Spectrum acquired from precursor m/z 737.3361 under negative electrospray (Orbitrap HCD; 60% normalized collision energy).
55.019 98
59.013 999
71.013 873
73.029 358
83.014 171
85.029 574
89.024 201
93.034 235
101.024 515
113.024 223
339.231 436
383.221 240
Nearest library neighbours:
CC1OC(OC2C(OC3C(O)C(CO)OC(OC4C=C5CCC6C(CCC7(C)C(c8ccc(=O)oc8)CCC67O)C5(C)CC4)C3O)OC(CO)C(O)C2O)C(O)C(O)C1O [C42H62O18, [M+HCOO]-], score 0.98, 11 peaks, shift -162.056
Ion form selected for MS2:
[M+HCOO]-
Anyone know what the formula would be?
C36H52O13
Major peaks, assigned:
339.231 C23H31O2-; 101.024 C4H5O3-; 85.029 C4H5O2-; 71.013 C3H3O2-; 59.013 C2H3O2-
Into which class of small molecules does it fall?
Steroid lactones
SMILES:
CC1OC(OC2C(CO)OC(OC3C=C4CCC5C(CCC6(C)C(c7ccc(=O)oc7)CCC56O)C4(C)CC3)C(O)C2O)C(O)C(O)C1O
